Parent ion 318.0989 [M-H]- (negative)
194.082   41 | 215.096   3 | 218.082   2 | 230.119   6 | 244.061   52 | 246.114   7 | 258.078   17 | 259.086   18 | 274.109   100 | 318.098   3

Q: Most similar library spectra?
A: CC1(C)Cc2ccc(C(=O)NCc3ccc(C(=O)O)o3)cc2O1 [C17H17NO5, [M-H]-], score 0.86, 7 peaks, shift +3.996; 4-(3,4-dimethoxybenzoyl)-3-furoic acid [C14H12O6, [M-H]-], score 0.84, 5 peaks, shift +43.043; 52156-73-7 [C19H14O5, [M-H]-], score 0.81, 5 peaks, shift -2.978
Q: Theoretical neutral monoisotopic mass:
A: 319.1056
Q: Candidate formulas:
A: C13H18FNO7 (-1.7 ppm), C16H17NO6 (+1.8 ppm), C11H19Cl2N7 (-5.4 ppm); 52 CHNOPSFCl formulas within 10 ppm
Q: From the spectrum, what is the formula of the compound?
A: C16H17NO6
Q: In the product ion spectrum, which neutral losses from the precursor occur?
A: CO2 (carbon dioxide) to 274.109
Q: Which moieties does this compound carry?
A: carboxylic acid; amide; methoxy; benzene ring; furan
Q: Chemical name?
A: 5-{[(3,5-dimethoxy-4-methylphenyl)formamido]methyl}furan-2-carboxylic acid
Q: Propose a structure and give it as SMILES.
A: COc1cc(C(=O)NCc2ccc(C(=O)O)o2)cc(OC)c1C
Q: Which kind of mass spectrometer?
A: Bruker timsTOF Pro 2
Q: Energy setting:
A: 20 eV
Q: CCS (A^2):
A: 180.5
